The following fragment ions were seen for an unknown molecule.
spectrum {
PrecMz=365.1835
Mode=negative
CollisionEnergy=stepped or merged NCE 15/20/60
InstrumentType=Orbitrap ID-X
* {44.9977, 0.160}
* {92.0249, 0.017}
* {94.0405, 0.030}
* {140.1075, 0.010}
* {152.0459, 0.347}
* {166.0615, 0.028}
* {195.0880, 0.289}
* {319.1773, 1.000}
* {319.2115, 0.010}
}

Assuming [M+HCOO]-, subtracting the adduct gives 365.1835 - 44.9982 = 320.1853 Da for the neutral.
Got 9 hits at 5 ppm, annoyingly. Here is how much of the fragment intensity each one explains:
C9H24N10OS -0.7 ppm, 99%
C16H24N4O3 +1.4 ppm, 99%
C13H25FN4O4 -2.1 ppm, 63%
C14H29N2O4P -3.7 ppm, 62%
C15H29ClN2O3 -4.3 ppm, 62%
Tied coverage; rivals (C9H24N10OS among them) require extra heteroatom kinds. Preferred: C16H24N4O3, +1.4 ppm, RDBE 7.
Given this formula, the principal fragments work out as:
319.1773 C16H23N4O3-, loss of formic acid from the adduct (CH2O2)
195.0880 C8H11N4O2-, loss of C9H14O3
152.0459 C6H6N3O2-, loss of C11H19NO3
44.9977 CHO2-, loss of C16H24N4O3
Correct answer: O=C(OC)c1nccc(NCCNC(=O)CC2CCCCC2)n1 with formula C16H24N4O3
